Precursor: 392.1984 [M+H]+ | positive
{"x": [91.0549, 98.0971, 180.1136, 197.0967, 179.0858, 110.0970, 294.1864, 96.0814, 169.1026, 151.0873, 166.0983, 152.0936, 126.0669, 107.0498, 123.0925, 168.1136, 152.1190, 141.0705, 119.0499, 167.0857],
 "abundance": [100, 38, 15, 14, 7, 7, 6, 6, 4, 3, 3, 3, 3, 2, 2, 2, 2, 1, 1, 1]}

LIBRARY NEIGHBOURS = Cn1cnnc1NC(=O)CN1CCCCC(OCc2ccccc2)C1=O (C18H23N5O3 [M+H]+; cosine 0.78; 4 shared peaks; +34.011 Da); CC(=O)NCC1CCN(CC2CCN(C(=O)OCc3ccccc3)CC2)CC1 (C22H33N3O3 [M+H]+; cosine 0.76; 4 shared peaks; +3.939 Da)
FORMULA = C23H25N3O3
SMILES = O=C(COc1ccccc1Cc1ccccc1)N1CCCCCC1c1ncon1
INSTRUMENT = Bruker timsTOF Pro 2
COLLISION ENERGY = 40 eV
